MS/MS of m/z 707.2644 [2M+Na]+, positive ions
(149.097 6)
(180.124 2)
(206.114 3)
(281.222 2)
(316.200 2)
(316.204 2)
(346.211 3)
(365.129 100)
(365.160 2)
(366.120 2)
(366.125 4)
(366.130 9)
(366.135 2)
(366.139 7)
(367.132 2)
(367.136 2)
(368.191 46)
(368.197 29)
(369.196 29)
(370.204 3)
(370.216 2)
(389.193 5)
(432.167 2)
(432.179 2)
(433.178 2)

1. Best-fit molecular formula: C19H19FN2O3
2. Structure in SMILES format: O=C(Cc1ccccc1)NCCNC(=O)C1Cc2cc(F)ccc2O1
3. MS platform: Bruker timsTOF Pro 2
4. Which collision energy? 40 eV
5. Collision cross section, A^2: 269.8
